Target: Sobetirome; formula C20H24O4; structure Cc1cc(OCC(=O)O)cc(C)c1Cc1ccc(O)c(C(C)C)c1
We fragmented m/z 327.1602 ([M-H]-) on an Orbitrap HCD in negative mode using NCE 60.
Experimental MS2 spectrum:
mz,intensity
44.998,4
121.065,5
133.066,15
135.081,100
269.154,33
